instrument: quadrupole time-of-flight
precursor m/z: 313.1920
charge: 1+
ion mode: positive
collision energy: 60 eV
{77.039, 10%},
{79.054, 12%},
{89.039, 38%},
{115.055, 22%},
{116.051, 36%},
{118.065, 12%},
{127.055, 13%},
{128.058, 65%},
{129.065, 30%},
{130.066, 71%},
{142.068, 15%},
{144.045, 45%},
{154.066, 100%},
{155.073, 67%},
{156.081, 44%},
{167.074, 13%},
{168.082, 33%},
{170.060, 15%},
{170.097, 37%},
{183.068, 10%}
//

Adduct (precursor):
[M+H]+
What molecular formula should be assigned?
C19H24N2O2
Structure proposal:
O=C(NCCC1CCCO1)c1cc2ccccc2n1CC1CC1
